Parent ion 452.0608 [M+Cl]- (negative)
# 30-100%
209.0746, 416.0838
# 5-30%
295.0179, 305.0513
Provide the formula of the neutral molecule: C20H20ClN3O3S
Determine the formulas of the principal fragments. 416.0838 C20H19ClN3O3S-
Write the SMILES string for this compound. CNC(=S)N(Cc1ccc(OC)cc1)C1CC(=O)N(c2ccc(Cl)cc2)C1=O
Instrument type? Orbitrap ID-X
CE: 20% (normalized)
